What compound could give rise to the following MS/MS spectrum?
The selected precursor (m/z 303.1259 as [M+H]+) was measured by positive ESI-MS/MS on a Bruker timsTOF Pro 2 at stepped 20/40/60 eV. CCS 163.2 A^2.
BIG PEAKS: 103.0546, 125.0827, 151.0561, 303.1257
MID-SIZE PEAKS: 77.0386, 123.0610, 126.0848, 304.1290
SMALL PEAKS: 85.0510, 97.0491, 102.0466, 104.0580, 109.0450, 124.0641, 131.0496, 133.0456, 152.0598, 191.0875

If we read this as [M+H]+, the neutral should be 303.1259 - 1.0073 = 302.1186 Da.
formula_candidates=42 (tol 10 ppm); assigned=C15H15FN4O2; error=+2.4 ppm; rdbe=10
Formulas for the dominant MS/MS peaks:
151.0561 C9H8FO+, loss of C6H8N4O
125.0827 C5H9N4+, loss of C10H7FO2
123.0610 C8H8F+, loss of C7H8N4O2
103.0546 C8H7+, loss of C7H9FN4O2
97.0491 C3H5N4+, loss of C12H11FO2
85.0510 C2H5N4+, loss of C13H11FO2
77.0386 C6H5+, loss of C9H11FN4O2; phenyl
Which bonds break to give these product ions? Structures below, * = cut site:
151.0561 *C1CCOc2c(F)cccc21
125.0827 *Nc1nncn1C1CC1
85.0510 *Nc1nncn1*
Spectrum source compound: n1(C2CC2)cnnc1NC(=O)C1CCOc2c(F)cccc21, C15H15FN4O2.
